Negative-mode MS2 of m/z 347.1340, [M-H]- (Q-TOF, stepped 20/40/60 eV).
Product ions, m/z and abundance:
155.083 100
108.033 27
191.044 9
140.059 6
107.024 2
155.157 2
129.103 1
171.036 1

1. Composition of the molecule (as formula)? C14H19F3N4O3
2. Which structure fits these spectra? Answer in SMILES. C(=O)(Nc1ccc(OCC(F)(F)F)nc1)NC(C)C(=O)NCCC
